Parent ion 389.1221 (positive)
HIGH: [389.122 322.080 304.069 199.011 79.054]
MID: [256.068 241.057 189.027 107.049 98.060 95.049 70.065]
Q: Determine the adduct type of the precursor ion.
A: [M+H]+
Q: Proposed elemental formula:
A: C19H15F3N4O2
Q: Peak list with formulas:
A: 304.069 C15H9F3N3O+; 199.011 C8H2F3N2O+; 79.054 C6H7+
Q: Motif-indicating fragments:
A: 70.065 = pyrrolinium (proline/pyrrolidine immonium)
Q: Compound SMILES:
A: n1cc(C(=O)Nc2cccc(CN3CCCC3=O)c2)cc(C#N)c1C(F)(F)F
Q: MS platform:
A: Orbitrap ID-X
Q: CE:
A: stepped or merged NCE 20/30/60
